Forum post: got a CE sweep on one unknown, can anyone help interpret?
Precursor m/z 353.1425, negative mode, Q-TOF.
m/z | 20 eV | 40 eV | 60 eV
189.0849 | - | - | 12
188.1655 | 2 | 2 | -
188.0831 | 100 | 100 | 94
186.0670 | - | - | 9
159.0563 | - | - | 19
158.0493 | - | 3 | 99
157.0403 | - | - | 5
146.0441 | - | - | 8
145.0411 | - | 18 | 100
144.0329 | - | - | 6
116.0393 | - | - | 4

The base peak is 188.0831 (C10H10N3O-) when the collision energy is low and 145.0411 (C8H5N2O-) when it is high.
Precursor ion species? [M-H]-
Note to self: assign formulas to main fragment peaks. 188.0831 C10H10N3O-, 145.0411 C8H5N2O-
State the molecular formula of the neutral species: C19H19FN4O2
SMILES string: CN(Cc1nc2ccccc2c(=O)[nH]1)C(=O)NCCc1ccc(F)cc1
